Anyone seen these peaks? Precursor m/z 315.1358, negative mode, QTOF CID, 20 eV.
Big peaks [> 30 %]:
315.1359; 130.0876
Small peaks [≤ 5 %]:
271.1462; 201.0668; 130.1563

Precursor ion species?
[M-H]-
Neutral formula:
C17H20N2O4
Structure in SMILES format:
CC(CCC)(NC(=O)Cc1coc(-c2ccccc2)n1)C(=O)O
